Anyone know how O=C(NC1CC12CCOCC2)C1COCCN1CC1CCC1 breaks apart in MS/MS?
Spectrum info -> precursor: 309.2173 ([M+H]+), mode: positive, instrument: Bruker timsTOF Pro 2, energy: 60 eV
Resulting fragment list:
154.123:22 86.060:100 69.071:6 68.050:3
CCS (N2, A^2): 180.6
